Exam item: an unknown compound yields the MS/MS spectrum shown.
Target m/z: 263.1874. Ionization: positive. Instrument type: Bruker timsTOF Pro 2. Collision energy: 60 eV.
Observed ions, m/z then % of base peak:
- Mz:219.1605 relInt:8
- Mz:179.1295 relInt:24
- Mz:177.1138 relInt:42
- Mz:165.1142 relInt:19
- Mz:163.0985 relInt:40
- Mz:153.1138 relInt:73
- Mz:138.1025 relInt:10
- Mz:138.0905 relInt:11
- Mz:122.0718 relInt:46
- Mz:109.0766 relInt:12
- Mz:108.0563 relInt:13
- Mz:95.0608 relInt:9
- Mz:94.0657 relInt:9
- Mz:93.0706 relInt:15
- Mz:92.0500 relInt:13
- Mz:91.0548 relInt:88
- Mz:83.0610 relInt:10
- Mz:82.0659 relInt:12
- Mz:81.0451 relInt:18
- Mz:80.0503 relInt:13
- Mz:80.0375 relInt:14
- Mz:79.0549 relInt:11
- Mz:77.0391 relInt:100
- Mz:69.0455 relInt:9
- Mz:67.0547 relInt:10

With [M+H]+ as the ion type, we get M = 263.1874 - 1.0073 = 262.1801.
Formula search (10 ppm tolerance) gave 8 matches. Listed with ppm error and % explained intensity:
C14H22N4O +2.9 ppm, 100%
C13H26O5 +8.0 ppm, 21%
C7H19FN10 +8.8 ppm, 59%
Taking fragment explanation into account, C14H22N4O ranks highest (+2.9 ppm; RDBE 6).
Fragment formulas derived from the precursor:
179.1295 C9H15N4+, loss of C5H8O
177.1138 C9H13N4+, loss of C5H10O
165.1142 C8H13N4+, loss of C6H10O
163.0985 C8H11N4+, loss of C6H12O
153.1138 C7H13N4+, loss of C7H10O
122.0718 C6H8N3+, loss of C8H15NO
93.0706 C7H9+, loss of C7H14N4O
91.0548 C7H7+, loss of C7H16N4O
77.0391 C6H5+, loss of C8H18N4O
This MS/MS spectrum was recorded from C1CC2CC(O)CC1N2c1nnc(CC)c(CC)n1, which has the formula C14H22N4O.
